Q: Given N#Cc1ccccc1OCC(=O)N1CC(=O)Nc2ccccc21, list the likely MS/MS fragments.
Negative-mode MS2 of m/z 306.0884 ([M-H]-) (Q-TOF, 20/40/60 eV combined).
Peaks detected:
**INTENSE (30-100%)** 118.0301 [C7H4NO-] / 306.0887 [C17H12N3O3-]
**MODERATE (5-30%)** 145.0412 [C8H5N2O-] / 147.0563 [C8H7N2O-] / 117.0463 [C7H5N2-] / 90.0353 [C6H4N-]
**FAINT (0-5%)** 158.0243 [C9H4NO2-]
Ion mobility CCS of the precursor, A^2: 170.2
